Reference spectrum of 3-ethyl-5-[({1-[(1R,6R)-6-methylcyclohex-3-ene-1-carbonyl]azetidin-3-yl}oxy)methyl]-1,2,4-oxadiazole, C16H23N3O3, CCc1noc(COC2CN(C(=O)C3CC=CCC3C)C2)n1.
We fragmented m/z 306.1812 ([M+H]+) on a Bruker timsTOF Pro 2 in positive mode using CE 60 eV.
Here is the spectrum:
65.039 [7.2] (C5H5+), 67.054 [48.9] (C5H7+), 77.039 [12.3] (C6H5+), 81.045 [26.9] (C4H5N2+), 81.057 [9.1] (C5H7N+), 91.054 [11.3] (C7H7+), 93.070 [27.3] (C7H9+), 95.086 [100.0] (C7H11+)
Collision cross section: 170.7
